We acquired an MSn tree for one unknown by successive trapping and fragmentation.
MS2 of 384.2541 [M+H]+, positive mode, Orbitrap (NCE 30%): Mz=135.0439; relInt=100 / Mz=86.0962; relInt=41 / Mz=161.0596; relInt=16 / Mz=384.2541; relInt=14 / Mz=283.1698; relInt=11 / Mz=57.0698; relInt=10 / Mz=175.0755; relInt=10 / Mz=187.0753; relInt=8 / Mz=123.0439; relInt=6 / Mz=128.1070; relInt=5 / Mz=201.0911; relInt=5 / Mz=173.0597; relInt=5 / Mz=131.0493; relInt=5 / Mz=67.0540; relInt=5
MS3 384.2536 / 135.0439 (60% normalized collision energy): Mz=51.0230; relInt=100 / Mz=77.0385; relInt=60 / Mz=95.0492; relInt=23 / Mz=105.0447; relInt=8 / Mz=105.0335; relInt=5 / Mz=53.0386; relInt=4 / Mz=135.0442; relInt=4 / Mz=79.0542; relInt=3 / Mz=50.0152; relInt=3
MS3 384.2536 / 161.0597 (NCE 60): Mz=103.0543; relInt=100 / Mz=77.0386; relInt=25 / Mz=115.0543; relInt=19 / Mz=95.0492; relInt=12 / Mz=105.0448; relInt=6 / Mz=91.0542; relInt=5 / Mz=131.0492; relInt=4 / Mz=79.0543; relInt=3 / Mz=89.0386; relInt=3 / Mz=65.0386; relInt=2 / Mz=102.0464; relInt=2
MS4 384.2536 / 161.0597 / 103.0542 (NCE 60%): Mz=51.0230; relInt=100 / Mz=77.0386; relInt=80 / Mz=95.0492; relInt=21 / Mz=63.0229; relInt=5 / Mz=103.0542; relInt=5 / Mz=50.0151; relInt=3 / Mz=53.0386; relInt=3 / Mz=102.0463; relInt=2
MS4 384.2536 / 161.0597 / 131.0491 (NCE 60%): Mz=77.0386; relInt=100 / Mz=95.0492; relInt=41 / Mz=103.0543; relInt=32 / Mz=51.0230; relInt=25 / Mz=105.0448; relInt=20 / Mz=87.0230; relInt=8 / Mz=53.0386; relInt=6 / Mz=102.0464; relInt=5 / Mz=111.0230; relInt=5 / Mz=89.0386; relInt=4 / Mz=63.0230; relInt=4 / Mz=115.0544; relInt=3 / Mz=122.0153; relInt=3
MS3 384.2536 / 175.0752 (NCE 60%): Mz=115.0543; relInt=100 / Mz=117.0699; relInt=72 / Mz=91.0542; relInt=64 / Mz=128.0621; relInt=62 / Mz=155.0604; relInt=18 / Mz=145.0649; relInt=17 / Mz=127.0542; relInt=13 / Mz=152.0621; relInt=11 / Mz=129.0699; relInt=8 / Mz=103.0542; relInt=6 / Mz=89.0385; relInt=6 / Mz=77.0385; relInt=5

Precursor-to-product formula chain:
C24H34NO3+, minus C16H27NO gives C8H7O2+
C24H34NO3+, minus C14H25NO gives C10H9O2+, minus C2H2O2 gives C8H7+
C24H34NO3+, minus C14H25NO gives C10H9O2+, minus CH2O gives C9H7O+
C24H34NO3+, minus C13H23NO gives C11H11O2+
{"formula": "C24H33NO3", "smiles": "C1Oc2ccc(C=CCCCCCCC=CC=CC(=O)NCC(C)C)cc2O1", "name": "guineensine", "reported_from": "Piper longum, Piper nigrum, Piper retrofractum and 4 more"}
